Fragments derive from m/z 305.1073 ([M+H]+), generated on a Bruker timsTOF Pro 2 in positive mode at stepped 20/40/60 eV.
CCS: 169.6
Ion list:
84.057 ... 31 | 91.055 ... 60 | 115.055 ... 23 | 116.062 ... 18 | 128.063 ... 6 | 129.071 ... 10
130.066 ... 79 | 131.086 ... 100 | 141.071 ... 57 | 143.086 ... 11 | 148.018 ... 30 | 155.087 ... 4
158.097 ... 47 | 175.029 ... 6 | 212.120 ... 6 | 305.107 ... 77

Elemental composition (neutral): C14H16N4O2S. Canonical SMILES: Cn1nncc1S(=O)(=O)NC1C2CCc3ccccc3C21.
